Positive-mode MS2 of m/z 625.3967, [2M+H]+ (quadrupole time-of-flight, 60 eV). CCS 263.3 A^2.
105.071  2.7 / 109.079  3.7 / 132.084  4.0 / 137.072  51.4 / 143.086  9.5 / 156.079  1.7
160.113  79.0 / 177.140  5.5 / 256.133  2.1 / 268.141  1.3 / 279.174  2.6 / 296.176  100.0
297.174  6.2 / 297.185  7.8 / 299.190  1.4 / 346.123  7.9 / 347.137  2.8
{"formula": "C18H24N4O", "fragments": "297.174 C17H21N4O+, 177.140 C11H17N2+, 160.113 C11H14N+, 143.086 C11H11+, 137.072 C7H9N2O+", "smiles": "CC(C)c1cc(C(=O)N2CCCc3cc(CCN)ccc32)n[nH]1"}
